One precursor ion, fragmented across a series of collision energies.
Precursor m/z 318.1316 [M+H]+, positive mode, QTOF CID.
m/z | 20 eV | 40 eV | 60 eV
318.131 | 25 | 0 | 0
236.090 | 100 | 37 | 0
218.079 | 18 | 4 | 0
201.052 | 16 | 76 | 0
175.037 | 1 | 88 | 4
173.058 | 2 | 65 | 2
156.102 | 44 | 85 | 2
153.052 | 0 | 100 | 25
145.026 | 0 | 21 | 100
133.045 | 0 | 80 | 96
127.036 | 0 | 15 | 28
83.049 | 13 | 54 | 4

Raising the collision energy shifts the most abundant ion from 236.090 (C10H13F3NO2+) to 145.026 (C7H4F3+).
fragments: 236.090 C10H13F3NO2+; 218.079 C10H11F3NO+; 145.026 C7H4F3+; 83.049 C5H7O+
formula: C15H18F3NO3
smiles: O=C(NCC(O)COc1ccc(C(F)(F)F)cc1)C1CCC1
name: N-{2-hydroxy-3-[4-(trifluoromethyl)phenoxy]propyl}cyclobutanecarboxamide
